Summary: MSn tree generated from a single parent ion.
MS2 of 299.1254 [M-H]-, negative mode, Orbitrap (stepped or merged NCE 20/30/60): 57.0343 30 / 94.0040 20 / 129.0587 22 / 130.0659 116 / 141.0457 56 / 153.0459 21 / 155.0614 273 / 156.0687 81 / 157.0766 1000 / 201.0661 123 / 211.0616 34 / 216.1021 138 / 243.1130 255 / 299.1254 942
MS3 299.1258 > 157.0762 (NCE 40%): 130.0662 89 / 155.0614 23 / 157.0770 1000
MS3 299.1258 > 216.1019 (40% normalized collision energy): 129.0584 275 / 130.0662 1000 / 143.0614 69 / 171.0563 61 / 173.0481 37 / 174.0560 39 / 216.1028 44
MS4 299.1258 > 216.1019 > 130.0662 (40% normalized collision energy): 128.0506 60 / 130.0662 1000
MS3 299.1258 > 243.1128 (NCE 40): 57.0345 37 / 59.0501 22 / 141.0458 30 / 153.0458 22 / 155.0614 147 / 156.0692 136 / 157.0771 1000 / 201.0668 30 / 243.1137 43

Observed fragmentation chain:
C14H15N6O2- -(C4H6N4O2)-> C10H9N2-
C14H15N6O2- -(CHN5)-> C13H14NO2- -(C4H6O2)-> C9H8N-
Formula: C14H16N6O2
Smiles: O(C(=O)C1=C(C)Nc2nnnn2C1c1cccnc1)C(C)C
